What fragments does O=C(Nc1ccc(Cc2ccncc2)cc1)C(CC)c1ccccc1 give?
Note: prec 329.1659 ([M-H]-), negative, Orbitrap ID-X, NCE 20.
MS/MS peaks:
peak_mz	I(rel)
117.0704	13
119.0860	2
209.0714	12
329.1659	100
